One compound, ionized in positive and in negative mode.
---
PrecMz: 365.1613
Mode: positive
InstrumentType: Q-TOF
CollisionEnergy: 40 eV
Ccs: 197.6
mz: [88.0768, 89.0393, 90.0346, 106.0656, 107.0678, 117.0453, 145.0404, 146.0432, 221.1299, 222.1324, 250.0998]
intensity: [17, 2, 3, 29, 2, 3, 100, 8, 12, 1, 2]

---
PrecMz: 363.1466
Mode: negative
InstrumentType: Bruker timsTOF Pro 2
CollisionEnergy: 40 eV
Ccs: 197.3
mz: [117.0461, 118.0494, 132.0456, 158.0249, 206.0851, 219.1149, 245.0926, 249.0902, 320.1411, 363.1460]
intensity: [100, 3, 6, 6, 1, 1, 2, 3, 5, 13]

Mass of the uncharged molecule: 364.1540 from 365.1613 as [M+H]+; 364.1539 from 363.1466 as [M-H]-.
formula	C20H20N4O3
fragments	from the [M-H]- precursor, 320.1411 C19H18N3O2-, 158.0249 C9H4NO2-, 132.0456 C8H6NO-, 117.0461 C7H5N2-
smiles	O=C(Nc1ccc(CC(=O)N2CCOCC2)cc1)c1n[nH]c2ccccc12
